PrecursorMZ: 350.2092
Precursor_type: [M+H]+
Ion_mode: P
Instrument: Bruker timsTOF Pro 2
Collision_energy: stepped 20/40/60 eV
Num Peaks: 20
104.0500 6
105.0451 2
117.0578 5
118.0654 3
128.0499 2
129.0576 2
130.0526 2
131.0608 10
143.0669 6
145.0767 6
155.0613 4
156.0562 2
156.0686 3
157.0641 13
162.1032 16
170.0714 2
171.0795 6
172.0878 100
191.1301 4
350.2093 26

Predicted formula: C19H23N7. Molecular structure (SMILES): Cn1cc(CNCC2CCCN2c2cccnn2)c(-c2ccncc2)n1.
